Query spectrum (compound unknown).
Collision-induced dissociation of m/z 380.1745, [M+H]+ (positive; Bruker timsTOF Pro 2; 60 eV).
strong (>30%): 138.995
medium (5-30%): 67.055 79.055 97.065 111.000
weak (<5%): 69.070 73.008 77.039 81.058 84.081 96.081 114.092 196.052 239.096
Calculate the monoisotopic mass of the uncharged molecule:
379.1663
What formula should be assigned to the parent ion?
C19H27ClN3O3+
Which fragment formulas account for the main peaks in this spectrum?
138.995 C7H4ClO+; 111.000 C6H4Cl+; 97.065 C6H9O+
Suggest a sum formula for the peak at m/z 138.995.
C7H4ClO+
Precursor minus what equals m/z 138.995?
C12H23N3O2
Which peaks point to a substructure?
77.039 = phenyl
What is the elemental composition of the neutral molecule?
C19H26ClN3O3
What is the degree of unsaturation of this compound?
8
Groups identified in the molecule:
amide; primary amine; benzene ring; aryl chloride
Report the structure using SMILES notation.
NC(C(=O)N1CCCN(C(=O)c2ccc(Cl)cc2)CC1)C1CCOCC1
